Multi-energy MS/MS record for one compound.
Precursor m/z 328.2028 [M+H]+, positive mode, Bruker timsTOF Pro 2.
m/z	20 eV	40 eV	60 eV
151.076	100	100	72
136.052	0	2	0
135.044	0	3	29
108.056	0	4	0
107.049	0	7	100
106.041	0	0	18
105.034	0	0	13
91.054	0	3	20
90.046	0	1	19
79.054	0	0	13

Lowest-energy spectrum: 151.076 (C9H11O2+) on top. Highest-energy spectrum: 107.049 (C7H7O+) on top.
fragments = 151.076 C9H11O2+; 135.044 C8H7O2+; 107.049 C7H7O+; 105.034 C7H5O+; 91.054 C7H7+; 90.046 C7H6+; 79.054 C6H7+
formula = C19H25N3O2
name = N-[(3,4-dimethoxyphenyl)methyl]-1-(pyridin-2-yl)piperidin-4-amine
smiles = COc1ccc(CNC2CCN(c3ccccn3)CC2)cc1OC
